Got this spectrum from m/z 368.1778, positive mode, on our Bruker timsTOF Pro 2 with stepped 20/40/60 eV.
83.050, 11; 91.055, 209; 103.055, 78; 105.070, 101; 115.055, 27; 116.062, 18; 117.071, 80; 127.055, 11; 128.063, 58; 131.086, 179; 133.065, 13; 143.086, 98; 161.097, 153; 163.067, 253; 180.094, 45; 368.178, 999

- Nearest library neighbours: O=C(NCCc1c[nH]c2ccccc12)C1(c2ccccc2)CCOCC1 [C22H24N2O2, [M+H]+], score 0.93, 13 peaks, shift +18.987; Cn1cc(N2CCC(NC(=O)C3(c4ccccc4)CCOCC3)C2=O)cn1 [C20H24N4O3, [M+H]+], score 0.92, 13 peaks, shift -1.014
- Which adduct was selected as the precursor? [M+H]+
- How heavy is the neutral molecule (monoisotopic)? 367.1696
- Which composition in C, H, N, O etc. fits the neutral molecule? C21H22FN3O2
- List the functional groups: amide, benzene ring, imidazole, aryl fluoride
- Canonical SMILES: c1c(F)ccc2c1nc(CNC(=O)C1(c3ccccc3)CCOCC1)n2C
